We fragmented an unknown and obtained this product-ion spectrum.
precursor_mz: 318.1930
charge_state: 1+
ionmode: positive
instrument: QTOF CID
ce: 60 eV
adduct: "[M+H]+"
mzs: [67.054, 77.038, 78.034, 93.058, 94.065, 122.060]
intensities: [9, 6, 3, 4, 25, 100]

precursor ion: C16H24N5O2+
formula: C16H23N5O2
smiles: CCc1nc(CN2CCN(C(=O)c3ccc(C)n3C)CC2)no1
